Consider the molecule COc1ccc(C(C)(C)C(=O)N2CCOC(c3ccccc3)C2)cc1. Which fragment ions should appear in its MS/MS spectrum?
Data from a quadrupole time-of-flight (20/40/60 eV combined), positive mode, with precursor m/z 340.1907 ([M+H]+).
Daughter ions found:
91.0544 (0.09) [C7H7+]; 94.0416 (0.03) [C6H6O+]; 109.0652 (0.09) [C7H9O+]; 121.0652 (0.35) [C8H9O+]; 149.0967 (1.00) [C10H13O+]; 164.1074 (0.03) [C10H14NO+];
270.1495 (0.04) [C17H20NO2+]; 340.1915 (0.30) [C21H26NO3+]
Collision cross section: 179.1
